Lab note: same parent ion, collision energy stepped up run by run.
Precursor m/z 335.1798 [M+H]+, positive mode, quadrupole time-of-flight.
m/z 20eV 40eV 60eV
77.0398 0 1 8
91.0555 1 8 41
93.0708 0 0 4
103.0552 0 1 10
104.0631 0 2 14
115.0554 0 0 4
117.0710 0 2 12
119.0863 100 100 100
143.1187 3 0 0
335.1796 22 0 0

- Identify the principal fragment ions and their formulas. 119.0863 C9H11+, 117.0710 C9H9+, 104.0631 C8H8+, 91.0555 C7H7+
- Give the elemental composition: C18H26N2O2S
- Structure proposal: CC(=O)N1CCC(NC(=O)CSCc2cc(C)cc(C)c2)CC1
- Compound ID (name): N-(1-acetylpiperidin-4-yl)-2-{[(3,5-dimethylphenyl)methyl]sulfanyl}acetamide
